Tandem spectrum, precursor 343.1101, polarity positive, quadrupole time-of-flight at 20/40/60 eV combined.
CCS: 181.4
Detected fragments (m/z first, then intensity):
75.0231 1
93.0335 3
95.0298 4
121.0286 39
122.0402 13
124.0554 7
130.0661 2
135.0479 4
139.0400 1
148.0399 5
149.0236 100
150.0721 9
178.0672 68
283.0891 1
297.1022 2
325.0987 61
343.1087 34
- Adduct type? [M+H]+
- What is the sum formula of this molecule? C18H15FN2O4
- Connectivity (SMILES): O=C(O)c1cccc(C(=O)NC2CCN(c3ccccc3F)C2=O)c1
